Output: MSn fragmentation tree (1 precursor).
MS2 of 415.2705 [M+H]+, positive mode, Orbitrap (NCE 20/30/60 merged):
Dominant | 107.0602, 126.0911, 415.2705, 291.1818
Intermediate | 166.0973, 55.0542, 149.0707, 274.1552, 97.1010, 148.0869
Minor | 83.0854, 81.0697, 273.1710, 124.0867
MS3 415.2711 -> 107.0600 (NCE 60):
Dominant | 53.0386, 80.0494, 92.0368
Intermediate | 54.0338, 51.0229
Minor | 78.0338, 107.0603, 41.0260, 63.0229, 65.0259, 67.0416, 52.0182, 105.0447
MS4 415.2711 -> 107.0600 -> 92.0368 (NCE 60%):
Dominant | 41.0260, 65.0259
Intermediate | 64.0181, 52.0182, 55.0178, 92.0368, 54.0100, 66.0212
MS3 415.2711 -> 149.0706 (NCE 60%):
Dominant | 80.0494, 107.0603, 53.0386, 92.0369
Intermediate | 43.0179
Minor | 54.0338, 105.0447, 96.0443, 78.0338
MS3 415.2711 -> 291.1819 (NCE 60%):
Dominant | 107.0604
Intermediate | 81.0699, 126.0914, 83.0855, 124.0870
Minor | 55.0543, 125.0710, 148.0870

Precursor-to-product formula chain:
C23H35N4O3+ -(C17H28N2O3)-> C6H7N2+ -(CH3)-> C5H4N2+
C23H35N4O3+ -(C15H26N2O2)-> C8H9N2O+
C23H35N4O3+ -(C8H12O)-> C15H23N4O2+
Q: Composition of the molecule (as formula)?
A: C23H34N4O3
Q: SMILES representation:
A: CC(=O)Nc1ccc(CNC(=O)C2CCC(NC(=O)CC3CCCCC3)CC2)cn1
